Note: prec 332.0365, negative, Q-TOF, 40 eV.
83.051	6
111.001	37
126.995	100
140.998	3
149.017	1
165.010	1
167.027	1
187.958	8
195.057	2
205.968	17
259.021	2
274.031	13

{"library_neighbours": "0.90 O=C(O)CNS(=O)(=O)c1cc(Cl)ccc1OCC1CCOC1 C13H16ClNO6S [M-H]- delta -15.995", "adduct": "[M-H]-", "formula": "C13H16ClNO5S", "fragments": "274.031 C11H13ClNO3S-, 205.968 C6H5ClNO3S-, 187.958 C6H3ClNO2S-, 126.995 C6H4ClO-, 111.001 C6H4Cl-", "groups": "carboxylic acid; sulfonamide; benzene ring; aryl chloride", "smiles": "O=C(O)CNS(=O)(=O)c1cc(Cl)ccc1OCC1CCC1"}
